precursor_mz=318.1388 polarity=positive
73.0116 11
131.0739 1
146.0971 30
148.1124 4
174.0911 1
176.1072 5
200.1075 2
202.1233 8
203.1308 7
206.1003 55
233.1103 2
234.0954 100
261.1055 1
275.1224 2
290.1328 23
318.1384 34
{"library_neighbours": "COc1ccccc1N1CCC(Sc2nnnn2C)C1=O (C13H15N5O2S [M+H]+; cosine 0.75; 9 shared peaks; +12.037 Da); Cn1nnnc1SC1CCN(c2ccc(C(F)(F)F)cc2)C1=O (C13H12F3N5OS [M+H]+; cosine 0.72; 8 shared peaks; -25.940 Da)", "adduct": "[M+H]+", "formula": "C15H19N5OS", "precursor_ion": "C15H20N5OS+", "fragments": "234.0954 C13H16NOS+, 206.1003 C12H16NS+, 202.1233 C13H16NO+, 146.0971 C10H12N+, 73.0116 C3H5S+", "groups": "lactam, thioether, benzene ring", "smiles": "c1(C)cc(C)c(N2CCC(Sc3nnnn3C)C2=O)c(C)c1", "instrument": "Bruker timsTOF Pro 2", "collision_energy": "20 eV", "ccs": "173.2"}
